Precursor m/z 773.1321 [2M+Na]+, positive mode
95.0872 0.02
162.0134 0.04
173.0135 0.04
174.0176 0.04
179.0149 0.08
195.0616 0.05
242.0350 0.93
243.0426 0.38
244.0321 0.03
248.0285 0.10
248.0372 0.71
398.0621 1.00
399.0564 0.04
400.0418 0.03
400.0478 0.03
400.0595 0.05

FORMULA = C17H17N3O3S2
SMILES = Cc1ccc(S(=O)(=O)N(C)CC(=O)Nc2nc3ccccc3s2)cc1
INSTRUMENT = Bruker timsTOF Pro 2
COLLISION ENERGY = 60 eV
CCS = 272.8
